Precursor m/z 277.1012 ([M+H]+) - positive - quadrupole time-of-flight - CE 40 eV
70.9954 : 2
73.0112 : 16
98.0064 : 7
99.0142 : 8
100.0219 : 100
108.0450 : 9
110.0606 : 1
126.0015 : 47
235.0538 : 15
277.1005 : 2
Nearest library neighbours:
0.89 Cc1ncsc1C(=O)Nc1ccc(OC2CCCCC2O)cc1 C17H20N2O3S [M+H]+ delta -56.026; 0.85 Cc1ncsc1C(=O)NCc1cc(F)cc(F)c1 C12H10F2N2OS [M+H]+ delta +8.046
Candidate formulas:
C14H16N2O2S (+2.4 ppm), C12H18FO4P (+4.5 ppm), C10H16N2O7 (-6.6 ppm), C7H19ClFN4O2P (+7.6 ppm); 36 CHNOPSFCl formulas within 10 ppm
Formula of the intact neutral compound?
C14H16N2O2S
Major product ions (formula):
235.0538 C11H11N2O2S+; 126.0015 C5H4NOS+; 108.0450 C6H6NO+; 100.0219 C4H6NS+; 99.0142 C4H5NS+; 98.0064 C4H4NS+
Structure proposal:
Cc1ncsc1C(=O)Nc1ccc(OC(C)C)cc1
